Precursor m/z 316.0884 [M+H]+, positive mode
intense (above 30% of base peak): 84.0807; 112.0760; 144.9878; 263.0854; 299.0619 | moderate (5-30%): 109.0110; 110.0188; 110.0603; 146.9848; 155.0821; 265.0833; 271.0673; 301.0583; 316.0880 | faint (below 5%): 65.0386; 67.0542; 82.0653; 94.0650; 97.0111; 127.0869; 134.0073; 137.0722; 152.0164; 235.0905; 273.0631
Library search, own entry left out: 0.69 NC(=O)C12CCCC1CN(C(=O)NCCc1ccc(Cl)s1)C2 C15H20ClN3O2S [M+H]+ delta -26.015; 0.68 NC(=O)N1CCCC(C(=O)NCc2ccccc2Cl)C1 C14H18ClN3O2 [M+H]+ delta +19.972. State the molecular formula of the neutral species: C13H18ClN3O2S. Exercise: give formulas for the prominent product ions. 299.0619 C13H16ClN2O2S+; 263.0854 C13H15N2O2S+; 144.9878 C6H6ClS+; 112.0760 C6H10NO+; 84.0807 C5H10N+. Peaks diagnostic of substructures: 84.0807 = tetrahydropyridinium (piperidine type). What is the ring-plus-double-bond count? 6. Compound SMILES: NC(=O)N1CCCC(C(=O)NCCc2ccc(Cl)s2)C1. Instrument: Bruker timsTOF Pro 2. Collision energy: stepped 20/40/60 eV. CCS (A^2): 165.9.
